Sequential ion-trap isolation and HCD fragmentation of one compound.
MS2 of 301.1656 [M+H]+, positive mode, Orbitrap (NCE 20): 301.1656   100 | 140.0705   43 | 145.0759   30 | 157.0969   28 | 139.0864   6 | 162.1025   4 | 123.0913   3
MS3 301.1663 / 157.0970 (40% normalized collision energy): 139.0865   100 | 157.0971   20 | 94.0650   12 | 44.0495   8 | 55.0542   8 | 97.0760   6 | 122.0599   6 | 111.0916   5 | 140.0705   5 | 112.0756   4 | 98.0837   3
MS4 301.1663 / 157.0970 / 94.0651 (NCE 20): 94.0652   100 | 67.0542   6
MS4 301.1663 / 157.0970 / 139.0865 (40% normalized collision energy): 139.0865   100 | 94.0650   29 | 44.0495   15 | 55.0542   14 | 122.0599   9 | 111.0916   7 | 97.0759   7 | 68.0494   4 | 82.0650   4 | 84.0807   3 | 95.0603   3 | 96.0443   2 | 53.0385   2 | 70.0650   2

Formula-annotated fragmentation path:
C16H21N4O2+, minus C9H8N2 gives C7H13N2O2+, minus CH5NO2 gives C6H8N+
C16H21N4O2+, minus C9H8N2 gives C7H13N2O2+, minus H2O gives C7H11N2O+
1. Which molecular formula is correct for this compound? C16H20N4O2
2. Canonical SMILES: CC(NC(=O)C1CCN(C)C(=O)C1)c1nc2ccccc2[nH]1
